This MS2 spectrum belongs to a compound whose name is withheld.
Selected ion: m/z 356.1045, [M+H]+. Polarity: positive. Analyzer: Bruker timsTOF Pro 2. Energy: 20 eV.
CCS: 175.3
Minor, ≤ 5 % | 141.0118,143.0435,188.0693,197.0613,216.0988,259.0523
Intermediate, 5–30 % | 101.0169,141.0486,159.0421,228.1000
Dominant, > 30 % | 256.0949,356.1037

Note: [M+H]+ assumed; M = 356.1045 - 1.0073 = 355.0972 Da.
Formula: C16H16F3N3OS, +1.7 ppm, RDBE 9 (one of 99 candidates at 10 ppm).
My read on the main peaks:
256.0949 C13H13F3NO+, loss of C3H4N2S
228.1000 C12H13F3N+, loss of C4H4N2OS
159.0421 C8H6F3+, loss of C8H11N3OS
101.0169 C3H5N2S+, loss of C13H12F3NO
Fragments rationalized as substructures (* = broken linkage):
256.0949 *C(=O)CN(Cc1ccc(C(F)(F)F)cc1)C1CC1
228.1000 *CN(Cc1ccc(C(F)(F)F)cc1)C1CC1
159.0421 *Cc1ccc(C(F)(F)F)cc1
101.0169 *Nc1nccs1
Identification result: 2-[cyclopropyl({[4-(trifluoromethyl)phenyl]methyl})amino]-N-(1,3-thiazol-2-yl)acetamide (C16H16F3N3OS) with SMILES O=C(CN(Cc1ccc(C(F)(F)F)cc1)C1CC1)Nc1nccs1.
